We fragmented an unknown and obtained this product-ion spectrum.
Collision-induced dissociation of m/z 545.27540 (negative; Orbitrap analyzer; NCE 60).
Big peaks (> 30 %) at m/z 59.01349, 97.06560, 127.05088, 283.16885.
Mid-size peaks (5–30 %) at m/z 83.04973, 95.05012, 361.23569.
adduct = [M-H]-
formula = C30H42O9
smiles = CC(=O)OC1CC(OC(C)=O)C2(C)C(CC(O)C3(C)C2CCC2(C)C(C4=CC(=O)OC4O)CC4OC423)C1(C)C
